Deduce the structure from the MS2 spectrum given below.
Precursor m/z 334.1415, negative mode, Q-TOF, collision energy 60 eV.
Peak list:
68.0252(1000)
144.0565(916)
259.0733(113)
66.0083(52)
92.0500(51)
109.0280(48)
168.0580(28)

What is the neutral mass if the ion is [M-H]-? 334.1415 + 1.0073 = 335.1488 Da.
44 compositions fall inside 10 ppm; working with C17H17N7O (-2.0 ppm; RDBE 13).
Fragment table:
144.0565 C8H6N3-, loss of C9H10N4O
92.0500 C6H6N-, loss of C11H10N6O
68.0252 C2H2N3-, loss of C15H14N4O
66.0083 C2N3-, loss of C15H16N4O
Which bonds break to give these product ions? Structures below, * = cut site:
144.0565 *c1ccc(-n2cnnc2)cc1
68.0252 *n1cnnc1
66.0083 *n1cnnc1
Verdict: O=C(Nc1cncnc1N1CCCC1)c1ccc(-n2cnnc2)cc1 (formula C17H17N7O).
